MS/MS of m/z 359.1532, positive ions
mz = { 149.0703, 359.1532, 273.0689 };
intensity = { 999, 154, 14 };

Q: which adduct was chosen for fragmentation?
[M+H]+
Mass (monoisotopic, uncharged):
358.1463
Composition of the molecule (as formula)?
C18H22N4O2S
Give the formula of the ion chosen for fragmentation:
C18H23N4O2S+
Assign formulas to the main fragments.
149.0703 C8H9N2O+
Which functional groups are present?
amide, piperazine, thiophene, pyrazole
Suggested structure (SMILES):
O=C(Cc1ccsc1)N1CCN(C(=O)c2cnn3c2CCCC3)CC1
Which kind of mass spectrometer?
Orbitrap ID-X
Energy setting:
NCE 15
